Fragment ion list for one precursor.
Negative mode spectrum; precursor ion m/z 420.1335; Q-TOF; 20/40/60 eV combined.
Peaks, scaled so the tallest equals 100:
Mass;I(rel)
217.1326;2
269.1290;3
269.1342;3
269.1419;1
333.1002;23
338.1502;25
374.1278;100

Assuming [M+HCOO]-, subtracting the adduct gives 420.1335 - 44.9982 = 375.1353 Da for the neutral.
Accurate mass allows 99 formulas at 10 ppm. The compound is C19H22ClN3O3 (+0.9 ppm, 10 rings plus double bonds).
Peak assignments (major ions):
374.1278 C19H21ClN3O3-, loss of formic acid from the adduct (CH2O2)
338.1502 C19H20N3O3-, loss of CH3ClO2
333.1002 C17H18ClN2O3-, loss of C3H5NO2
Parts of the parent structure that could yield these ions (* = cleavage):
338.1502 *c1onc(C)c1CC(=O)N1CCC(NC(=O)c2ccccc2C)CC1
These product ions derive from Cc1ccccc1C(=O)NC1CCN(C(=O)Cc2c(C)noc2Cl)CC1, molecular formula C19H22ClN3O3.
